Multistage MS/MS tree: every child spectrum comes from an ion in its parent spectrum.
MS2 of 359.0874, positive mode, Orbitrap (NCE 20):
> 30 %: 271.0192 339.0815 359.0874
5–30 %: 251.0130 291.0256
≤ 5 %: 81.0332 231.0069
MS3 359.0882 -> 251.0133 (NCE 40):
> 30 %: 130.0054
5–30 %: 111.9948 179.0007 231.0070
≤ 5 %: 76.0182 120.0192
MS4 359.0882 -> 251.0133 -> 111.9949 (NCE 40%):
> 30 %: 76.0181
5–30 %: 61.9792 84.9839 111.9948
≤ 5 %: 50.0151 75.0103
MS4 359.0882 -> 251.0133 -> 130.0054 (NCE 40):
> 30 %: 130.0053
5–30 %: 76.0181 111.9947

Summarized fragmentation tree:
C15H15ClF3N4O+ -(C5H10F2)-> C10H5ClFN4O+ -(C5H2FN3O)-> C5H3ClN+
Adduct	[M+H]+
Formula	C15H14ClF3N4O
Smiles	O=C(NC1CCCC1)c1cnn(-c2ncccc2Cl)c1C(F)(F)F
